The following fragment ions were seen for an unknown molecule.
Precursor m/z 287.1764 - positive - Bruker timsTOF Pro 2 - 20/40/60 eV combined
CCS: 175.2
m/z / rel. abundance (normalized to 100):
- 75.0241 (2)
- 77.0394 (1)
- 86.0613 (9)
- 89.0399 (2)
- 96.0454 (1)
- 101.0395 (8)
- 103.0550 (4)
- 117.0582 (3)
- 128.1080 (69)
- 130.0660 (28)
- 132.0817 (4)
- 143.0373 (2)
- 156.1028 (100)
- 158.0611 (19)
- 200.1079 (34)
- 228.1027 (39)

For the [M+H]+ case the neutral comes to 287.1764 - 1.0073 = 286.1691 Da.
Entry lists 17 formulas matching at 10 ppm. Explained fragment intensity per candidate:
C14H23FN2O3 -0.5 ppm, 54%
C17H22N2O2 +3.5 ppm, 96%
C7H20F2N8O2 +4.9 ppm, 53%
C14H26N2O2S -8.3 ppm, 53%
C10H19FN8O +8.9 ppm, 50%
C17H22N2O2 was retained as the molecular formula: +3.5 ppm, RDBE 8, best fragment agreement.
Fragment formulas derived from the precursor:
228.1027 C14H14NO2+, loss of C3H9N
200.1079 C13H14NO+, loss of C4H9NO
156.1028 C8H14NO2+, loss of C9H9N
130.0660 C9H8N+, loss of C8H15NO2
128.1080 C7H14NO+, loss of C10H9NO
Annotation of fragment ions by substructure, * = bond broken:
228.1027 *C(=O)CCCC(=O)N(C)c1cccc(C#C)c1
200.1079 *CCCC(=O)N(C)c1cccc(C#C)c1
156.1028 *C(=O)CCCC(=O)NCCC
130.0660 *N(C)c1cccc(C#C)c1
The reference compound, O=C(CCCC(=O)N(C)c1cccc(C#C)c1)NCCC, has the formula C17H22N2O2.
